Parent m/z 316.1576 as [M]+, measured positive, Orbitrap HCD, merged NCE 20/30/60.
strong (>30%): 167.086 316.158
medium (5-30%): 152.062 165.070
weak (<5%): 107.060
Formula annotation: C21H20N2O
Compound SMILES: CC(=O)Nc1ccc(NCc2ccc(-c3ccccc3)cc2)cc1
